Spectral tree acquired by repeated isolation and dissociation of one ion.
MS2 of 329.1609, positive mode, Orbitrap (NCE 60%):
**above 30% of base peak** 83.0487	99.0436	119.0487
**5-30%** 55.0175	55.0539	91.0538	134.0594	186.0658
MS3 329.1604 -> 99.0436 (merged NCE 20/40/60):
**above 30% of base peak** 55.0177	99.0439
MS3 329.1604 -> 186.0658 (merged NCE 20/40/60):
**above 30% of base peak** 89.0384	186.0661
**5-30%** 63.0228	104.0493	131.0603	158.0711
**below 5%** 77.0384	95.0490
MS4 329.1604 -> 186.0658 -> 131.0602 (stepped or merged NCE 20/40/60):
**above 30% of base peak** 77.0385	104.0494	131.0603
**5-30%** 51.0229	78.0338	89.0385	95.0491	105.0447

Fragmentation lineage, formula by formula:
C17H21N4O3+ -(C12H14N4O)-> C5H7O2+
C17H21N4O3+ -(C7H13NO2)-> C10H8N3O+ -(C2HNO)-> C8H7N2+
ADDUCT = [M+H]+
FORMULA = C17H20N4O3
CLASS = Piperidines
NAME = 8-{3-[(1H-1,2,4-TRIAZOL-1-YL)METHYL]BENZOYL}-1,4-DIOXA-8-AZASPIRO[4.5]DECANE
SMILES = O=C(c1cccc(Cn2cncn2)c1)N1CCC2(CC1)OCCO2
